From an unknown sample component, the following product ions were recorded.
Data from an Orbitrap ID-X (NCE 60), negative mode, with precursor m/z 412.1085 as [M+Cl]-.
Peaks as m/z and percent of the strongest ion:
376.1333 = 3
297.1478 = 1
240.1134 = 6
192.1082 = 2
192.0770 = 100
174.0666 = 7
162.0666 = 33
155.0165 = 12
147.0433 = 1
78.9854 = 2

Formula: C18H23N3O4S
Smiles: CCc1ccc(S(C)(=O)=O)cc1C(=O)Nc1cc(C2CCOCC2)[nH]n1
